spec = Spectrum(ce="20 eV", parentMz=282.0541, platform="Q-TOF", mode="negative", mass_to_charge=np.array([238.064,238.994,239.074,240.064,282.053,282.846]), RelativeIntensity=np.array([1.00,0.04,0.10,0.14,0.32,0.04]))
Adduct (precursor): [M-H]-. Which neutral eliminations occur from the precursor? CO2 (carbon dioxide) to 238.064. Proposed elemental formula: C13H14ClNO4. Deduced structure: N(C(=O)C1CCCCO1)c1ccc(Cl)c(C(=O)O)c1. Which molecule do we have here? 2-chloro-5-(oxane-2-amido)benzoic acid.
